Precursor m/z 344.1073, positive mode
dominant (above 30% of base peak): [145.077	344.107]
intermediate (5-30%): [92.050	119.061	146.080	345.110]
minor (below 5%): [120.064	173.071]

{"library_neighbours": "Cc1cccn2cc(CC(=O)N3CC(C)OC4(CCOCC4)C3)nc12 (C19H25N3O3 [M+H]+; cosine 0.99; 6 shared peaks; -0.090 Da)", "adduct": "[M+H]+", "candidate_formulas": "C9H19ClFN7O2S (+2.0 ppm), C17H17N3O3S (+2.8 ppm), C12H17F4N3O2S (+6.6 ppm), C8H18ClF4N5O3 (-9.9 ppm); 80 CHNOPSFCl formulas within 10 ppm", "formula": "C17H17N3O3S", "fragments": "145.077 C9H9N2+; 119.061 C7H7N2+; 92.050 C6H6N+", "smiles": "Cc1cccn2cc(CC(=O)Nc3ccccc3S(C)(=O)=O)nc12", "name": "N-(2-methanesulfonylphenyl)-2-{8-methylimidazo[1,2-a]pyridin-2-yl}acetamide", "instrument": "Bruker timsTOF Pro 2", "collision_energy": "stepped 20/40/60 eV", "ccs": "177.0"}
